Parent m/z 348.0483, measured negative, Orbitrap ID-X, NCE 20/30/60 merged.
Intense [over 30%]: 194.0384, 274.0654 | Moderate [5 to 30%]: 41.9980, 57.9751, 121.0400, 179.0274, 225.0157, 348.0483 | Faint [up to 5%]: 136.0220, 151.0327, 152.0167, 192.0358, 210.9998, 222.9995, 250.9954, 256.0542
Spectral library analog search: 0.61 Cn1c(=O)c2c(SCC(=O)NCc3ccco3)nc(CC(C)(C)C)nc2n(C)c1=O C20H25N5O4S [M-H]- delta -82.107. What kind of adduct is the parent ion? [M-H]-. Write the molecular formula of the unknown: C15H15N3O3S2. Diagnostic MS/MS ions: 41.9980 = cyanate. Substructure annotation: amide, thioether, furan, thiophene, pyrimidine. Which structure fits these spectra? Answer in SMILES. Cc1sc2nc(SCC(=O)NCc3ccco3)[nH]c(=O)c2c1C.
